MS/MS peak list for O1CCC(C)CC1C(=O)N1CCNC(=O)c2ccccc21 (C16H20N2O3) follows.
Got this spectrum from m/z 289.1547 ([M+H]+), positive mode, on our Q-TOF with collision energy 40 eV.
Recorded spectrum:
# mass/charge | height (%) | label
79.055 | 8 | C6H7+
81.071 | 22 | C6H9+
99.082 | 37 | C6H11O+
118.066 | 78 | C8H8N+
120.082 | 41 | C8H10N+
145.077 | 50 | C9H9N2+
163.088 | 100 | C9H11N2O+
171.055 | 9 | C10H7N2O+
CCS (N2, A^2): 163.1
